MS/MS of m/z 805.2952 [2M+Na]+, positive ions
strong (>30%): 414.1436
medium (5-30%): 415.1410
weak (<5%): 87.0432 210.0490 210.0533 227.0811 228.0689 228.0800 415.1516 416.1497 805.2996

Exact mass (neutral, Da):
391.1532
Which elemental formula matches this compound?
C22H21N3O4
Which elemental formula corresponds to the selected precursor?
C44H42N6NaO8+
Key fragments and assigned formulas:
414.1436 C22H21N3NaO4+
Functional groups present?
carboxylic acid; amide; lactam; benzene ring; indole
Structure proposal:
c1ccc2c(CC(NC(=O)c3ccc(N4CCCC4=O)cc3)C(=O)O)c[nH]c2c1
Instrument:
Bruker timsTOF Pro 2
Energy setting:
20/40/60 eV combined
Collision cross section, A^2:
271.2
